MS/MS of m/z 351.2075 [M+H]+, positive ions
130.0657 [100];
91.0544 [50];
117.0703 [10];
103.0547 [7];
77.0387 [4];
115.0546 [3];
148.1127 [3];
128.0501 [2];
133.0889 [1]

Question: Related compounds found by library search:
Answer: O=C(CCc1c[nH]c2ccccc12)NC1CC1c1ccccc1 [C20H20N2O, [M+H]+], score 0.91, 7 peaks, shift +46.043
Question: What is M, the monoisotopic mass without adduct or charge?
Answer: 350.1994
Question: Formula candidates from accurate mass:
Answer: C14H28ClFN6O (+1.5 ppm), C22H26N2O2 (+2.3 ppm), C20H31O3P (-2.4 ppm), C14H27F5N2O2 (+2.7 ppm), C18H32ClFO3 (-6.2 ppm); 33 CHNOPSFCl formulas within 10 ppm
Question: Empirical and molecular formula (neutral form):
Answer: C22H26N2O2
Question: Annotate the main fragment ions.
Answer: 130.0657 C9H8N+; 117.0703 C9H9+; 91.0544 C7H7+
Question: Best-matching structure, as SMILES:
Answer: COCC(Cc1ccccc1)N(C)C(=O)CCc1c[nH]c2ccccc12
Question: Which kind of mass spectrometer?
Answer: Bruker timsTOF Pro 2
Question: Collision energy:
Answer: 60 eV
Question: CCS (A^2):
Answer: 182.7
